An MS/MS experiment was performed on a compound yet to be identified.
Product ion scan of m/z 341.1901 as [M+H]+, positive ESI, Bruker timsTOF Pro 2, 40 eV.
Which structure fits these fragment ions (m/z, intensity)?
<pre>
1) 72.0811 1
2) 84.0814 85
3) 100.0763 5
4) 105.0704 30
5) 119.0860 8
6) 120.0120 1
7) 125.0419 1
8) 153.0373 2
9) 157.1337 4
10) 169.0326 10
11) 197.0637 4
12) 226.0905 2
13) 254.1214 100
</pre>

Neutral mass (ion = [M+H]+): 341.1901 - 1.0073 = 340.1828 Da.
formula_candidates=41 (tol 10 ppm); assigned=C17H28N2O3S; error=+2.2 ppm; rdbe=5
Given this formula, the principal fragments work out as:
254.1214 C13H20NO2S+, loss of C4H9NO
197.0637 C10H13O2S+, loss of C7H16N2O
169.0326 C8H9O2S+, loss of C9H20N2O
157.1337 C8H17N2O+, loss of C9H12O2S
105.0704 C8H9+, loss of C9H20N2O3S
100.0763 C5H10NO+, loss of C12H19NO2S
84.0814 C5H10N+, loss of C12H19NO3S
These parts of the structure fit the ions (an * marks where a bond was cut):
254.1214 *CN(CC)CCS(=O)(=O)c1cc(C)ccc1C
197.0637 *CCS(=O)(=O)c1cc(C)ccc1C
169.0326 *S(=O)(=O)c1cc(C)ccc1C
157.1337 *CN(CC)CC(=O)NC(C)C
The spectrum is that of 2-{[2-(2,5-dimethylbenzenesulfonyl)ethyl](ethyl)amino}-N-(propan-2-yl)acetamide, C17H28N2O3S, SMILES CCN(CCS(=O)(=O)c1cc(C)ccc1C)CC(=O)NC(C)C.
